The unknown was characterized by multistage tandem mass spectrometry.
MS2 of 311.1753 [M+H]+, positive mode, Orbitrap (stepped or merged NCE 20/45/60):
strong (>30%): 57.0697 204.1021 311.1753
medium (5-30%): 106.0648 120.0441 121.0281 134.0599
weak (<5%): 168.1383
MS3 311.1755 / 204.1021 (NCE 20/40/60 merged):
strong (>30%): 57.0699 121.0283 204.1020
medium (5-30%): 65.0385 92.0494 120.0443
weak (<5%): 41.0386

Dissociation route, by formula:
C19H23N2O2+, minus C7H9N gives C12H14NO2+
1. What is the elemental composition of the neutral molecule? C19H22N2O2
2. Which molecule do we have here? 4-[(2,2-dimethylpropanoyl)amino]-N-methyl-N-phenylbenzamide
3. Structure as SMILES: CN(C(=O)c1ccc(NC(=O)C(C)(C)C)cc1)c1ccccc1
